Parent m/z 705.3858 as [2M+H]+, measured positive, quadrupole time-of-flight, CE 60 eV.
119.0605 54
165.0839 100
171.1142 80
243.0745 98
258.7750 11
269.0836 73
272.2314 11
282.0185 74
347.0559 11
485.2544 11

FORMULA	C20H24N4O2
SMILES	C(=O)(c1ccc(C)cc1)N1CCC(NC(=O)C(C)c2cncnc2)CC1
